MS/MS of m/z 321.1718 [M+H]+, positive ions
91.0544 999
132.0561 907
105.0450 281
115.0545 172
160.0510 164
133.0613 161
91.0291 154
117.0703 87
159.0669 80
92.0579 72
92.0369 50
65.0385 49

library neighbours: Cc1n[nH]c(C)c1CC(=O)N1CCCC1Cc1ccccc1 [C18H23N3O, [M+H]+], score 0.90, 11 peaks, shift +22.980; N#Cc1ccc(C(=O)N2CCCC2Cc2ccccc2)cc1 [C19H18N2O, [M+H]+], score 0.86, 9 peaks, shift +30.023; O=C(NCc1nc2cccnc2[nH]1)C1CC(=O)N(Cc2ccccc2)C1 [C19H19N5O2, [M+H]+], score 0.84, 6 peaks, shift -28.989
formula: C19H20N4O
precursor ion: C19H21N4O+
groups: amide, benzene ring, pyridine, imidazole
smiles: Cc1nc2c(C(=O)NCC3(c4ccccc4)CCC3)ccnc2[nH]1
instrument: Bruker timsTOF Pro 2
collision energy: 60 eV
ccs: 182.1
